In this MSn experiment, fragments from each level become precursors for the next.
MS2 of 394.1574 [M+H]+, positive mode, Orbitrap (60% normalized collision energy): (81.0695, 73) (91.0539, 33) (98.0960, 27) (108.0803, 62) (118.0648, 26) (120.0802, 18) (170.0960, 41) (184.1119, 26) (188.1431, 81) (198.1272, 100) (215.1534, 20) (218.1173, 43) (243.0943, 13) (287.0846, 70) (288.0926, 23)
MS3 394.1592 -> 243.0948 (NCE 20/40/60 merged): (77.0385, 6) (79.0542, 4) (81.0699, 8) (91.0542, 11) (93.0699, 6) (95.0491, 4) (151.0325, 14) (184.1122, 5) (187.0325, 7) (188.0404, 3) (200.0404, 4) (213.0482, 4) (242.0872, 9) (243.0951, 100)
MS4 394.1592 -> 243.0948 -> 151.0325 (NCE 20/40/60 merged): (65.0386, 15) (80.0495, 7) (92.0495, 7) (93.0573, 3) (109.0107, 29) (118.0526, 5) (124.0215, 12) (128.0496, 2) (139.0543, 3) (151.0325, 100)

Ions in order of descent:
C22H24N3O2S+ -(C8H9NO2)-> C14H15N2S+
Formula: C22H23N3O2S
Smiles: Cc1cccc(NC2=NC(=S)N(c3cccc(C(=O)O)c3)C23CCCCC3)c1
